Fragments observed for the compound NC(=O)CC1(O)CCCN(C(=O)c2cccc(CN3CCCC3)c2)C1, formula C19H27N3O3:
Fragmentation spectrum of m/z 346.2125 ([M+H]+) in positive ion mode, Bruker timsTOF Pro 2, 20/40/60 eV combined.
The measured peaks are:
<5%	77.040 [C6H5+] 96.082 [C6H10N+] 106.066 [C7H8N+] 135.045 188.108 [C12H14NO+] 206.118 [C12H16NO2+] 240.103 [C15H14NO2+] 257.129 [C15H17N2O2+] 287.176 [C17H23N2O2+] 328.202 [C19H26N3O2+]
5-30%	91.055 [C7H7+] 134.061 [C8H8NO+]
>30%	119.050 [C8H7O+] 346.213 [C19H28N3O3+]
Collision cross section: 179.0
